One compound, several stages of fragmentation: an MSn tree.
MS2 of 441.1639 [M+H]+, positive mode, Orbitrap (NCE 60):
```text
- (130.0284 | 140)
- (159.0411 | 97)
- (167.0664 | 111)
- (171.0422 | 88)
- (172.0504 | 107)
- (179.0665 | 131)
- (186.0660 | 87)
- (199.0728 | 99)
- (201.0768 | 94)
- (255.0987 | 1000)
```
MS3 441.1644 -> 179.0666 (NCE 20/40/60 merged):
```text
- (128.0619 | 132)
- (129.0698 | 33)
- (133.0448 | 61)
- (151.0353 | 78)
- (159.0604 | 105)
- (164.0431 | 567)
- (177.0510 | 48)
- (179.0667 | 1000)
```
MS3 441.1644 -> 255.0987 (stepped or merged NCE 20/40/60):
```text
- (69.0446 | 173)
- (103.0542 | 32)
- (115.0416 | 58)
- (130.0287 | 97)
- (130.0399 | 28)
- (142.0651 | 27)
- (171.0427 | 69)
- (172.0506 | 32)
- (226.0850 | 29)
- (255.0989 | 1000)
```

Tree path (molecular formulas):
C22H20F3N6O+ -(C11H11FN6O)-> C11H9F2+
C22H20F3N6O+ -(C10H9F3)-> C12H11N6O+
{"formula": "C22H19F3N6O", "smiles": "Cn1c(-c2n[nH]c(=O)c3ccccc23)nnc1N1CCC(c2ccc(C(F)(F)F)cc2)C1"}
